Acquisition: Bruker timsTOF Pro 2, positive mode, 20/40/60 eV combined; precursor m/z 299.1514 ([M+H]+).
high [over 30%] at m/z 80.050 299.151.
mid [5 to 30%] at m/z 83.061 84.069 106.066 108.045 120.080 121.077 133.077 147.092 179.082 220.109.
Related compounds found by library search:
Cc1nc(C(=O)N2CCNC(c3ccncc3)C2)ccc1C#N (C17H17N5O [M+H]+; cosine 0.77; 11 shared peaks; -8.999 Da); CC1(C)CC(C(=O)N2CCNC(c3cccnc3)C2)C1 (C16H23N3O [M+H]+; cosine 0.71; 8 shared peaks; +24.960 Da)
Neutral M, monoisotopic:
298.1430
Molecular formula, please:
C16H18N4O2
Annotate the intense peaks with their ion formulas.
179.082 C9H11N2O2+, 147.092 C9H11N2+, 80.050 C5H6N+
Assigned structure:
O=C(c1cc(C2CC2)no1)N1CCNC(c2ccncc2)C1
